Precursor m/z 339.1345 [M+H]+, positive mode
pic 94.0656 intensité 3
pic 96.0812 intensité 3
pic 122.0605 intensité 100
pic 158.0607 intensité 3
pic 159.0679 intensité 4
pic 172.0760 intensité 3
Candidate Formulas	C19H18N2O4 (+1.7 ppm), C17H23FN2S2 (-4.3 ppm), C19H21ClF2O (+6.9 ppm), C15H24ClFO5 (-7.1 ppm); 68 CHNOPSFCl formulas within 10 ppm
Formula	C19H18N2O4
Groups	carboxylic acid, amide, benzene ring
Smiles	Cc1cc(C(=O)Nc2ccc(OCC(=O)O)c3ccccc23)c(C)[nH]1
Name	2-{[4-(2,5-dimethyl-1H-pyrrole-3-amido)naphthalen-1-yl]oxy}acetic acid
Instrument	Bruker timsTOF Pro 2
Collision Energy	40 eV
Ccs	187.3
